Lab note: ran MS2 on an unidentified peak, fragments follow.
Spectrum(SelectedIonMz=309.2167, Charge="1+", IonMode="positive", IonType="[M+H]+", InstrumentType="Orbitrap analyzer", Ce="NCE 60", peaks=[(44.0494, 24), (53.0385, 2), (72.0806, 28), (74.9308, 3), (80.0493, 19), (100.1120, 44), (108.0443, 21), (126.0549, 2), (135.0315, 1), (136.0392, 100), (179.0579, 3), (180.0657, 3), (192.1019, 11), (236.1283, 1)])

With [M+H]+ as the ion type, we get M = 309.2167 - 1.0073 = 308.2094.
5 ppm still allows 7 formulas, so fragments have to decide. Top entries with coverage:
C12H29ClN6O +0.9 ppm, 79%
C17H28N2O3 -1.8 ppm, 99%
C10H28N8OS -4.1 ppm, 44%
C17H28N2O3 accounts for the largest share of fragment intensity and is selected (-1.8 ppm, RDBE 5).
Product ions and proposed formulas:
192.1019 C11H14NO2+, loss of C6H15NO
136.0392 C7H6NO2+, loss of C10H23NO
108.0443 C6H6NO+, loss of C11H23NO2
100.1120 C6H14N+, loss of C11H15NO3
80.0493 C5H6N+, loss of C12H23NO3
72.0806 C4H10N+, loss of C13H19NO3
44.0494 C2H6N+, loss of C15H23NO3
Give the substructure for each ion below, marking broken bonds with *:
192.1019 *C(=O)c1ccc(N)c(OCCCC)c1
108.0443 *Oc1cc(*)ccc1N
100.1120 *CCN(CC)CC
72.0806 *N(CC)CC
Solution: Oxybuprocaine (C17H28N2O3), SMILES CCCCOc1cc(C(=O)OCCN(CC)CC)ccc1N.
Based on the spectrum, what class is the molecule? Benzene and substituted derivatives / Benzoic acids and derivatives
